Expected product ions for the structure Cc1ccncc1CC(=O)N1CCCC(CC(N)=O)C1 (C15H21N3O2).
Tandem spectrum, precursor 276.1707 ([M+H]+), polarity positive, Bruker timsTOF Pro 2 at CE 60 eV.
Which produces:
**>30%** 77.040 [C6H5+], 106.066 [C7H8N+], 107.073 [C7H9N+]
**5-30%** 78.035 [C5H4N+], 79.055 [C6H7+], 80.051 [C5H6N+], 92.050 [C6H6N+], 126.093 [C7H12NO+], 134.061 [C8H8NO+]
**<5%** 82.066 [C5H8N+], 84.082 [C5H10N+], 120.081 [C8H10N+]
CCS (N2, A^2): 163.4
